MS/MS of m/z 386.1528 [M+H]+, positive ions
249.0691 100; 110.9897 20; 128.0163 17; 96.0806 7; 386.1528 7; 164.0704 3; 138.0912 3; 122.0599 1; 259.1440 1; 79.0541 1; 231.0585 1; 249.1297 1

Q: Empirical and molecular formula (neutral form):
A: C20H23N3O3S
Q: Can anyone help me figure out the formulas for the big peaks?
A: 249.0691 C12H13N2O2S+, 128.0163 C5H6NOS+, 110.9897 C5H3OS+
Q: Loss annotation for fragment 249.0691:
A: C8H11NO
Q: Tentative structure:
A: COc1ccc(C)cc1NC(=O)N1CC2CC(NC(=O)c3cccs3)C1C2
Q: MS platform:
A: Orbitrap ID-X
Q: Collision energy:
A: 30% (normalized)
